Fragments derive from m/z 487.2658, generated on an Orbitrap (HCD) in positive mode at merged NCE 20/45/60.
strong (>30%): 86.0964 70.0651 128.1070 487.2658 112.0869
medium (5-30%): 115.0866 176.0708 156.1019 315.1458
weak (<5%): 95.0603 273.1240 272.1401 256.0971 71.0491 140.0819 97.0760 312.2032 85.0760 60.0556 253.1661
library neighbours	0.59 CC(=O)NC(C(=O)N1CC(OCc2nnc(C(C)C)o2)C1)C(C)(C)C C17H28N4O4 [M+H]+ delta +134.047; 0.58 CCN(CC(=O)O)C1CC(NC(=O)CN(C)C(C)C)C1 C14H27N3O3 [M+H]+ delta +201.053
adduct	[M+H]+
formula	C24H34N6O5
precursor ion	C24H35N6O5+
fragments	176.0708 C10H10NO2+; 128.1070 C7H14NO+; 112.0869 C5H10N3+; 86.0964 C5H12N+; 70.0651 C4H8N+
smiles	CC(=O)NC(CC(C)C)C(=O)NC(CCCN=C(N)N)C(=O)Nc1ccc2c(C)cc(=O)oc2c1
name	Ac-Leu-Arg-AMC
